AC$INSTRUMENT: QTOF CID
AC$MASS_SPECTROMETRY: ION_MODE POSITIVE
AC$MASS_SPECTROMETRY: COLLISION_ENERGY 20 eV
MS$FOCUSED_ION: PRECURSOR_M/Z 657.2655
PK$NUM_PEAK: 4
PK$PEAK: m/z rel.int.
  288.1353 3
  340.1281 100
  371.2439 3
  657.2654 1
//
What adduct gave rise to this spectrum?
[2M+Na]+
Which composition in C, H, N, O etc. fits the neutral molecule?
C16H19N3O4
